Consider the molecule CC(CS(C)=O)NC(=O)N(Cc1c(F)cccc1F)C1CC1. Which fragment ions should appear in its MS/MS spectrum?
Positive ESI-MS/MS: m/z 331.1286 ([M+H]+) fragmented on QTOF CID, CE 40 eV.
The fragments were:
{127.036, 1000}[C7H5F2+] {267.131, 108}[C14H17F2N2O+] {184.094, 67}[C10H12F2N+] {105.038, 38}[C4H9OS+] {148.044, 23}[C5H10NO2S+]
CCS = 168.7
